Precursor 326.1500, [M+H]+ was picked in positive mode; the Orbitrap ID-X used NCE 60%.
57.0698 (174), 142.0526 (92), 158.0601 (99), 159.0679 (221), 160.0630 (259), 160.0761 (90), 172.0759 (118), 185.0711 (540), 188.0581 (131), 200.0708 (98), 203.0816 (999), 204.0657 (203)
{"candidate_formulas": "C18H19N3O3 (+0.3 ppm), C12H20N7O2P (+3.4 ppm), C13H19F4N3O2 (+4.3 ppm); 20 CHNOPSFCl formulas within 5 ppm", "formula": "C18H19N3O3", "fragments": "203.0816 C11H11N2O2+, 185.0711 C11H9N2O+, 160.0630 C9H8N2O+, 159.0679 C10H9NO+, 57.0698 C4H9+", "groups": "amide; methoxy; benzene ring; pyridine", "name": "N-(3-tert-butyl-1,2-oxazol-5-yl)-6-methoxyquinoline-4-carboxamide", "smiles": "COc1ccc2nccc(C(=O)Nc3cc(C(C)(C)C)no3)c2c1"}
